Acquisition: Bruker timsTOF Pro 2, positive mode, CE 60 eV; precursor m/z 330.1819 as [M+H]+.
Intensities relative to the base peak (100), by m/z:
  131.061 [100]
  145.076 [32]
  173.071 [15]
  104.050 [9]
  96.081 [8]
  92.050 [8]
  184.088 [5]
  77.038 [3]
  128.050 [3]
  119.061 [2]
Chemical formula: C18H23N3O3. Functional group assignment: carboxylic acid; amide; benzene ring; piperidine; imidazole. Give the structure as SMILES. n1c(CCC(=O)N2CCCC(CCC(=O)O)C2)[nH]c2ccccc12.
